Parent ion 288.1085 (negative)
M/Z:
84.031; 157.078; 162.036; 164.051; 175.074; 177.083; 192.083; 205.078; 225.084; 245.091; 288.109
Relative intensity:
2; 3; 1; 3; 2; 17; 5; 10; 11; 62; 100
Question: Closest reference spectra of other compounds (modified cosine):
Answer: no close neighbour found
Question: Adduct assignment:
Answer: [M-H]-
Question: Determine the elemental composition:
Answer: C11H14F3N5O
Question: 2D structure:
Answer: C(=O)(Nc1nnn[nH]1)C1C2CCC(CC2)C1C(F)(F)F
Question: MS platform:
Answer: Bruker timsTOF Pro 2
Question: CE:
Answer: stepped 20/40/60 eV
Question: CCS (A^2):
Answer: 168.9
